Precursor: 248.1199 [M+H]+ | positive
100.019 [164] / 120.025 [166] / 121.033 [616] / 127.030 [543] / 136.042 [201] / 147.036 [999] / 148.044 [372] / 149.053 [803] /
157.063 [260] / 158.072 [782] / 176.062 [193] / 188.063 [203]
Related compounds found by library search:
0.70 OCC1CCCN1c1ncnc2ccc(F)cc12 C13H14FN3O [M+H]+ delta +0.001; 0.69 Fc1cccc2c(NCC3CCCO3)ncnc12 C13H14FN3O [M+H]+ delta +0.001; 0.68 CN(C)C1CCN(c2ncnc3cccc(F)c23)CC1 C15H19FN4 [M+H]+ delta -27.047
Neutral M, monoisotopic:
247.1121
Which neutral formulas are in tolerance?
C15H18ClN (-0.6 ppm), C13H14FN3O (+2.2 ppm), C16H13N3 (+6.8 ppm); 12 CHNOPSFCl formulas within 10 ppm
What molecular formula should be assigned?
C13H14FN3O
Can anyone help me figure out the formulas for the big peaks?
158.072 C9H8N3+; 149.053 C8H6FN2+; 147.036 C8H4FN2+
Structure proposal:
OC1CCCN(c2ncnc3cccc(F)c23)C1
MS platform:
Bruker timsTOF Pro 2
Energy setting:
60 eV
